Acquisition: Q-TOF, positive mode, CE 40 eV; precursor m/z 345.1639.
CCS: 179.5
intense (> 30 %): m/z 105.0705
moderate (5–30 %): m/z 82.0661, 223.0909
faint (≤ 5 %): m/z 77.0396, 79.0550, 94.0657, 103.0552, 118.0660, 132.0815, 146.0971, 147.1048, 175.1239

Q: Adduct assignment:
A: [M+H]+
Q: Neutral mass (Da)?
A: 344.1558
Q: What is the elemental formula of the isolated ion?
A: C19H25N2O2S+
Q: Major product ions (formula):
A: 223.0909 C11H15N2OS+; 105.0705 C8H9+; 103.0552 C8H7+; 82.0661 C5H8N+; 77.0396 C6H5+
Q: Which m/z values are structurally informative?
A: 77.0396 = phenyl
Q: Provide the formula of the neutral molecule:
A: C19H24N2O2S
Q: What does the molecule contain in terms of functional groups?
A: sulfonamide; benzene ring; pyridine; piperidine
Q: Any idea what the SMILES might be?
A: Cc1ccccc1CS(=O)(=O)N1CCC(Cc2cccnc2)CC1
